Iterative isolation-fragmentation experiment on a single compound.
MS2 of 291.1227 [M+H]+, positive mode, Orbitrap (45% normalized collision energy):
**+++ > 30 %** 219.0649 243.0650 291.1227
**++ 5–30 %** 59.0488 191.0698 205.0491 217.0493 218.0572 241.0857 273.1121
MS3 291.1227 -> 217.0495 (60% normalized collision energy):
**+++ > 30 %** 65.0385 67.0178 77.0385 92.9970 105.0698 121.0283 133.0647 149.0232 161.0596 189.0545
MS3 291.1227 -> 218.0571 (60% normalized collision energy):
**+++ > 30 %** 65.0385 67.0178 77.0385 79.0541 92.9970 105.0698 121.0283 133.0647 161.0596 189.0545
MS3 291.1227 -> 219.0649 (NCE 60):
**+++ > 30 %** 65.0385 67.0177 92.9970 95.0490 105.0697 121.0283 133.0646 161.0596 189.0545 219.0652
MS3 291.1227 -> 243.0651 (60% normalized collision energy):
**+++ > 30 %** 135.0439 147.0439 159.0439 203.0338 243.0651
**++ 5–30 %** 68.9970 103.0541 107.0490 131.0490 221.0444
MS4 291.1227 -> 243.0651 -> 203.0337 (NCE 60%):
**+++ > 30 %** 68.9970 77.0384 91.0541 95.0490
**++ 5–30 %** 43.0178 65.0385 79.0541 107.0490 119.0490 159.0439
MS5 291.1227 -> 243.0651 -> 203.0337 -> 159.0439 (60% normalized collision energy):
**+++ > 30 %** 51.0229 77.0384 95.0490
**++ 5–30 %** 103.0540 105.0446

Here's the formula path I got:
C16H19O5+ -(C4H10O)-> C12H9O4+
C16H19O5+ -(C4H9O)-> C12H10O4+
C16H19O5+ -(C4H8O)-> C12H11O4+
C16H19O5+ -(C2H8O)-> C14H11O4+ -(C3H4)-> C11H7O4+ -(CO2)-> C10H7O2+
What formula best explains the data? C16H18O5. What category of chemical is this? Organoheterocyclic compounds > Benzopyrans. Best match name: 5-O-Methylvisamminol. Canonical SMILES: COc1c2c(cc3oc(C)cc(=O)c13)OC(C(C)(C)O)C2. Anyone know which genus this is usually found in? Saposhnikovia.
